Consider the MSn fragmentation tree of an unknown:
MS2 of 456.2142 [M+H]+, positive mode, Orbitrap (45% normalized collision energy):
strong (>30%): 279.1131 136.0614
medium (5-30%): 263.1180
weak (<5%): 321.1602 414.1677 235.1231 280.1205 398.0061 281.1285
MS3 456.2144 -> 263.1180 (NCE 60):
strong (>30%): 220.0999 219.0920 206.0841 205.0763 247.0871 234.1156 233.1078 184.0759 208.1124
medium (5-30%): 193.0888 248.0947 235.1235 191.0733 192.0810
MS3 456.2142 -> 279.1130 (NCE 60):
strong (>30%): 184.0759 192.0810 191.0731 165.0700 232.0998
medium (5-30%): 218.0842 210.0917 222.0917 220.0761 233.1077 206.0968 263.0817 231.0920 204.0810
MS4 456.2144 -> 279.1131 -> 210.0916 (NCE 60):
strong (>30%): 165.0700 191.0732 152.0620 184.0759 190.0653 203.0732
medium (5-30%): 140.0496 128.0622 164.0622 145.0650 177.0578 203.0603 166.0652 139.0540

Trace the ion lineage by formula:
C25H26N7O2+ -(C8H11N5O)-> C17H15N2O+
C25H26N7O2+ -(C8H11N5)-> C17H15N2O2+ -(C3H3NO)-> C14H12NO+
1. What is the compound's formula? C25H25N7O2
2. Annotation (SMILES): CC(Nc1ncnc(N)c1C#N)c1cc2cccc(-c3ccc(=O)n(C)c3)c2c(=O)n1C(C)C
